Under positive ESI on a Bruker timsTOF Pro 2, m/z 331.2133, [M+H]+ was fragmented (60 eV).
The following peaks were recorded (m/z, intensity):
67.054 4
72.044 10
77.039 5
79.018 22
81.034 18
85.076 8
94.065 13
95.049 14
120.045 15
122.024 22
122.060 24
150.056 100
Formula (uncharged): C18H26N4O2. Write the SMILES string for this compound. CN(C)CCN(C(=O)c1ccc(Cn2cccn2)o1)C1CCCC1.
